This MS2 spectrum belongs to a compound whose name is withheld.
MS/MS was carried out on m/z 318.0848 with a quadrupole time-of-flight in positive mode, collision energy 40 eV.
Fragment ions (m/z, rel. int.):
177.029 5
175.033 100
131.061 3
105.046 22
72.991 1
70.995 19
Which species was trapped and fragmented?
[M+H]+
m/z 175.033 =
C9H7N2S+
Q: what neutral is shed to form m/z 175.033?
C5H9N3S
Which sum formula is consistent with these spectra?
C14H15N5S2
Proposed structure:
CC(C)c1nnc(NCc2csc(-c3ccccn3)n2)s1
